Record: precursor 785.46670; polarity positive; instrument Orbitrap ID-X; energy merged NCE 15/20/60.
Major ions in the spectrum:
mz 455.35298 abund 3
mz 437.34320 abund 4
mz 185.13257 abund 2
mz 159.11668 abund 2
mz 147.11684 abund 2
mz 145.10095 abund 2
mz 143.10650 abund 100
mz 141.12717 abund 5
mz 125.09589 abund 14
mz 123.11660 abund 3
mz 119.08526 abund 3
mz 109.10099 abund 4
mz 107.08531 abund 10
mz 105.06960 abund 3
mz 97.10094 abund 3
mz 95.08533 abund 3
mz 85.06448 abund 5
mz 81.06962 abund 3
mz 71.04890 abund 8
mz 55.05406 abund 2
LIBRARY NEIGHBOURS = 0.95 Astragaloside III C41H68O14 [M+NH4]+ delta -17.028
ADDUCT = [M+H]+
FORMULA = C41H68O14
CLASS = Steroidal glycosides
NAME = Astragaloside IV
SMILES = CC(C)(O)C1CCC(C)(C2C(O)CC3(C)C4CC(OC5OC(CO)C(O)C(O)C5O)C5C(C)(C)C(OC6OCC(O)C(O)C6O)CCC56CC46CCC23C)O1
REPORTED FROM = Astragalus mongholicus, Astragalus membranaceus, Astragalus pterocephalus, Astragalus dissectus and 26 more
